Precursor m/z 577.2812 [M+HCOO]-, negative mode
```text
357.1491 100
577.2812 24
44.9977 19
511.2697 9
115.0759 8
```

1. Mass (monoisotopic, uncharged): 532.2836
2. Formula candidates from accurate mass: C18H44N8O6S2 (+0.9 ppm), C30H41FO7 (-1.2 ppm), C17H39F2N10O5P (+3.6 ppm), C20H42F2N6O6S (-4.6 ppm); 123 CHNOPSFCl formulas within 5 ppm
3. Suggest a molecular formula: C30H41FO7
4. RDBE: 10
5. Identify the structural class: Pregnane steroids
6. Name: Triamcinolone hexacetonide
7. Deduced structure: CC(C)(C)CC(=O)OCC(=O)C12OC(C)(C)OC1CC1C3CCC4=CC(=O)C=CC4(C)C3(F)C(O)CC12C
8. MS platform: Orbitrap ID-X
9. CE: 20% (normalized)
